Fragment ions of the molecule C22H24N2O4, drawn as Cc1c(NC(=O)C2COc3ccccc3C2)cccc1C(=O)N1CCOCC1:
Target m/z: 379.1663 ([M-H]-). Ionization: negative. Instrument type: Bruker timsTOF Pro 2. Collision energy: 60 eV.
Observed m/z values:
high, > 30 %: 133.0659 119.0499
mid, 5–30 %: 150.0555 147.0451 117.0340 106.0665
low, ≤ 5 %: 145.0297 131.0492 106.0426
